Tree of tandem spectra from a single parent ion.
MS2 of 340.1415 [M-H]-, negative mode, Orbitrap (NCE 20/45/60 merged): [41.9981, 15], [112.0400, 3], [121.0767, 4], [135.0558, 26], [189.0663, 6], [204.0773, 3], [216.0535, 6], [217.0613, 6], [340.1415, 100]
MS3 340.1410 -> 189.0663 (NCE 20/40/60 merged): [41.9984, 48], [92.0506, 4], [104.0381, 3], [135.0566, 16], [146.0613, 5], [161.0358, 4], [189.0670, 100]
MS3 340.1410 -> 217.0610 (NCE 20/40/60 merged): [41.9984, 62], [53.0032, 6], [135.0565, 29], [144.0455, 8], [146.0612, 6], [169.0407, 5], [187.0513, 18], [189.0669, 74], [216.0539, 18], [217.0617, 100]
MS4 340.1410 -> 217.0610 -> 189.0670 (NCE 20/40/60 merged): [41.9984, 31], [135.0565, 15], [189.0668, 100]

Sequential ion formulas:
C17H18N5O3- -(C7H9N3O)-> C10H9N2O2-
C17H18N5O3- -(C6H9N3)-> C11H9N2O3- -(CO)-> C10H9N2O2-
Q: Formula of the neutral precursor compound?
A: C17H19N5O3
Q: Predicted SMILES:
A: CN1C(=O)CC(C(=O)Nc2cccc(C(N)=O)c2)C1c1ccnn1C
